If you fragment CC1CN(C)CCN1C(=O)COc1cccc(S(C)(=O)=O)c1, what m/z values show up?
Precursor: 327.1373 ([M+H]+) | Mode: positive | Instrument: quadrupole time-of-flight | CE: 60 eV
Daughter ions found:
# m/z (Th)	RA
77.0383	57
84.0808	28
85.0519	100
94.0415	44
98.0838	27
105.0334	36
112.0992	27
123.0439	44
